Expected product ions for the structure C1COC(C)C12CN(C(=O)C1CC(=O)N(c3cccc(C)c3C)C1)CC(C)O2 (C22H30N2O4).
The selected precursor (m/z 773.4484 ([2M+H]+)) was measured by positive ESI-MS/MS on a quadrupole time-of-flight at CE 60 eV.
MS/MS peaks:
# m/z|Abund [%]
97.0655|6
134.0974|100
254.1393|33
291.1704|2
387.2286|63
